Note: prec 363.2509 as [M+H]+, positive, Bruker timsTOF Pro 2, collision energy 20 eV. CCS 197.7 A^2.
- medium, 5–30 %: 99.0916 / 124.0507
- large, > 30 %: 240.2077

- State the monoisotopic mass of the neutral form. 362.2430
- Provide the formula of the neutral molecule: C18H30N6O2
- What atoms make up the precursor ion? C18H31N6O2+
- For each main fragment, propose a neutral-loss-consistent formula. 240.2077 C13H26N3O+; 124.0507 C5H6N3O+; 99.0916 C5H11N2+
- Neutral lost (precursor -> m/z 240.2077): C5H5N3O
- Elucidated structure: CC1CC(C)CN(C(=O)CN2CCN(C(=O)Nc3ccnn3C)CC2)C1
